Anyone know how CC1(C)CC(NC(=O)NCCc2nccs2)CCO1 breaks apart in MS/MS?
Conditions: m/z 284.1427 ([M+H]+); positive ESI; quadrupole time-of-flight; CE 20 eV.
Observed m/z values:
# above 30% of base peak
129.049,155.028
# 5-30%
100.022,112.023,130.124,172.055,284.144
# below 5%
74.061,95.086,113.097
